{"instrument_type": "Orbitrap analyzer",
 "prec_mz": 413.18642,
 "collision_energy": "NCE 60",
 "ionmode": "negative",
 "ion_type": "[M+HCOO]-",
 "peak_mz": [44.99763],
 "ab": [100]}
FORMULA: C17H28N4O3S
GROUPS: amide; sulfonamide; piperidine; imidazole
SMILES: CCn1cnc(S(=O)(=O)N2CCC(C(=O)N3CCC(C)CC3)CC2)c1
